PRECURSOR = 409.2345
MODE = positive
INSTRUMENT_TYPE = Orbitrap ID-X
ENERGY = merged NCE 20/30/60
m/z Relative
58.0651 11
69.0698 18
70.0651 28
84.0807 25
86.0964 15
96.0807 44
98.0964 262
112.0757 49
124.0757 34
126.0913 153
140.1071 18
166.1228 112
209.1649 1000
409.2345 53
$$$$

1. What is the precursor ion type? [M+H]+
2. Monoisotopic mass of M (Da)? 408.2274
3. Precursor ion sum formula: C22H29N6O2+
4. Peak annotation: 209.1649 C12H21N2O+, 126.0913 C7H12NO+, 98.0964 C6H12N+
5. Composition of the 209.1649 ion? C12H21N2O+
6. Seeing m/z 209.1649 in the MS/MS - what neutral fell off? C10H8N4O
7. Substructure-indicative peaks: 84.0807 = tetrahydropyridinium (piperidine type)
8. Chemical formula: C22H28N6O2
9. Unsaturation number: 12
10. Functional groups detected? amide; tertiary amine; benzene ring; piperidine; pyrimidine
11. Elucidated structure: Cn1c(=O)c2ccccc2n2c(CN3CCC(C(=O)N4CCCCC4)CC3)nnc12
